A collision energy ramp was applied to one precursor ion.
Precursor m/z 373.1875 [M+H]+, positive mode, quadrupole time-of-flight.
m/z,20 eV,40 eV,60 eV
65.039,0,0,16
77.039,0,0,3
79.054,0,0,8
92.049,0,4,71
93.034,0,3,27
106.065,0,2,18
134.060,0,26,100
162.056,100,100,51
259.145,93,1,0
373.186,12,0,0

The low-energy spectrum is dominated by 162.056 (C9H8NO2+), the high-energy spectrum by 134.060 (C8H8NO+).
FORMULA	C19H24N4O4
SMILES	COCc1nc(C2CCCCCN2C(=O)c2cccc(NC(C)=O)c2)no1
NAME	N-(3-{2-[5-(methoxymethyl)-1,2,4-oxadiazol-3-yl]azepane-1-carbonyl}phenyl)acetamide
